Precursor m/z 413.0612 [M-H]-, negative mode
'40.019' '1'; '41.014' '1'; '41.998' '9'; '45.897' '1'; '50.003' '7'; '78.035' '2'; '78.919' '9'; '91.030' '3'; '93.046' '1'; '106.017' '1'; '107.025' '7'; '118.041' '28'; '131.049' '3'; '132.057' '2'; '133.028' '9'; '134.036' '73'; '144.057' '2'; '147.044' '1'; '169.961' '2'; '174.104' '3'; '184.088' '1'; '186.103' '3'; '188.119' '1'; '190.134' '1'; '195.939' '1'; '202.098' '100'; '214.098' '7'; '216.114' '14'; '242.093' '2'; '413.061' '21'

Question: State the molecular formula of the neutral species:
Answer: C19H19BrN4O2
Question: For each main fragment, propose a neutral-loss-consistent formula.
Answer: 216.114 C12H14N3O-; 202.098 C11H12N3O-; 134.036 C6H4N3O-; 118.041 C6H4N3-; 41.998 CNO-
Question: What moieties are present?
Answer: amide; benzene ring; pyridine; imidazole; aryl bromide
Question: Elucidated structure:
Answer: O=C(Cn1c(=O)n(C2CCCC2)c2ncccc21)Nc1ccc(Br)cc1
Question: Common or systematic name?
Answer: N-(4-BROMOPHENYL)-2-{3-CYCLOPENTYL-2-OXO-1H,2H,3H-IMIDAZO[4,5-B]PYRIDIN-1-YL}ACETAMIDE
Question: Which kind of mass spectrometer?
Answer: Orbitrap ID-X, MSn scans merged into one pseudo-MS2
Question: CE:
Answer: NCE 20/40/45/60 merged
